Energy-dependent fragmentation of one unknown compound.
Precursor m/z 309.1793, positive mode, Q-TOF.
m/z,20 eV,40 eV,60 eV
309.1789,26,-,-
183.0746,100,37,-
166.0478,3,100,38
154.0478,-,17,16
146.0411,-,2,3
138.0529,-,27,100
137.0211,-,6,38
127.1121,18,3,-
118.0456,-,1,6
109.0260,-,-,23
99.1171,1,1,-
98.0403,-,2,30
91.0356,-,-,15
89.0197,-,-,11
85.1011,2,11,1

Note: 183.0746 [C6H10F3N2O+] is the top peak at low CE, replaced by 138.0529 [C5H7F3N+] once the energy is high.
ADDUCT: [M+H]+
FRAGMENTS: 183.0746 C6H10F3N2O+, 166.0478 C6H7F3NO+, 154.0478 C5H7F3NO+, 138.0529 C5H7F3N+, 137.0211 C5H4F3O+, 127.1121 C8H15O+, 109.0260 C4H4F3+, 91.0356 C4H5F2+
FORMULA: C14H23F3N2O2
SMILES: CC(CC(=O)N1CC(C(N)=O)C(C(F)(F)F)C1)C(C)(C)C
